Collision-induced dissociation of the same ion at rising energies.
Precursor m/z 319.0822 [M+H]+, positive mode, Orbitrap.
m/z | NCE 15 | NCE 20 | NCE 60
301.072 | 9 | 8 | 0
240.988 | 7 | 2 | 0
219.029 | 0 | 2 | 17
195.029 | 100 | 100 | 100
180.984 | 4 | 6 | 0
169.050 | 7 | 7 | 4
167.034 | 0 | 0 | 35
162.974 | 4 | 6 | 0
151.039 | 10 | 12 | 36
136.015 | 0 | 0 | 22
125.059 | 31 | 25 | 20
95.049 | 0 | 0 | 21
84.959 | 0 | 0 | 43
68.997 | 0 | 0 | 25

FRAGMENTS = 195.029 C9H7O5+, 167.034 C8H7O4+, 151.039 C8H7O3+, 136.015 C7H4O3+, 125.059 C7H9O2+, 95.049 C6H7O+
FORMULA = C16H14O7
NP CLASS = Polyketides / Aromatic polyketides / Benzophenones
NAME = methyl 2-(2,6-dihydroxy-4-methylbenzoyl)-3,5-dihydroxybenzoate
SMILES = COC(=O)c1cc(O)cc(O)c1C(=O)c1c(O)cc(C)cc1O
REPORTED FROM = Aspergillus wentii
